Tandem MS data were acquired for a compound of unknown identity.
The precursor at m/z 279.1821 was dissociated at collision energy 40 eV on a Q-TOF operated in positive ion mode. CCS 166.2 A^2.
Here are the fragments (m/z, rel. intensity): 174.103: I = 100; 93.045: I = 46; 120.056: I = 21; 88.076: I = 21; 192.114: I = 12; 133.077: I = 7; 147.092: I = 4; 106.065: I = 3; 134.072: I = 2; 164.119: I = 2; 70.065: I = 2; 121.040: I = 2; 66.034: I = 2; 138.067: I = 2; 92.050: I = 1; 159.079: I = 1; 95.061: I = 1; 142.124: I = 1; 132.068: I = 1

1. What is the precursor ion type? [M+H]+
2. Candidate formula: C14H22N4O2
3. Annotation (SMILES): Cc1nccc(C(=O)NCC(C)(C)N2CCOCC2)n1
